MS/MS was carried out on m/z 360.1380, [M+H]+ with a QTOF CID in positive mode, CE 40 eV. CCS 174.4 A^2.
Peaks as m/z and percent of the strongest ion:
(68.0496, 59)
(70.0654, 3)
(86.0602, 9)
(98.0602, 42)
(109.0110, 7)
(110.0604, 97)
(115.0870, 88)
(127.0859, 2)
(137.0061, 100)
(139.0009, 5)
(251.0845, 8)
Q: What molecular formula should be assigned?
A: C18H21N3O3S
Q: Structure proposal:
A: Cc1noc(C)c1CSc1ccccc1C(=O)N1CCC(C(N)=O)C1
Q: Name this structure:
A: 1-(2-{[(3,5-dimethyl-1,2-oxazol-4-yl)methyl]sulfanyl}benzoyl)pyrrolidine-3-carboxamide
